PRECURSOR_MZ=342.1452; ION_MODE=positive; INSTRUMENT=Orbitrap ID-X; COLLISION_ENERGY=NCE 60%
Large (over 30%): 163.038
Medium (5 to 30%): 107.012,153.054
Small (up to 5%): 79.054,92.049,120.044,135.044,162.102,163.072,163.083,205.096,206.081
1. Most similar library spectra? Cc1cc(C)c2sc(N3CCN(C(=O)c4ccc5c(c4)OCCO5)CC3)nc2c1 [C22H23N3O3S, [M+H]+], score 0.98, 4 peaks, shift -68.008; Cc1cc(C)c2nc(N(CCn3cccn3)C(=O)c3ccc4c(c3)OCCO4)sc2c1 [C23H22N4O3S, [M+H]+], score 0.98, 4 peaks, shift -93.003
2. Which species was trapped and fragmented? [M+H]+
3. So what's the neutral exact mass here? 341.1376
4. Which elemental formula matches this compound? C18H19N3O4
5. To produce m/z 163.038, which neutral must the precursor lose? C9H13N3O
6. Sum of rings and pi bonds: 11
7. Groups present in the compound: amide; benzene ring; pyridine
8. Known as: N-{2-[(2,3-dihydro-1,4-benzodioxin-6-ylcarbonyl)amino]ethyl}-6-methylpyridine-3-carboxamide
9. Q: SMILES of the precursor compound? Cc1ccc(C(=O)NCCNC(=O)c2ccc3c(c2)OCCO3)cn1
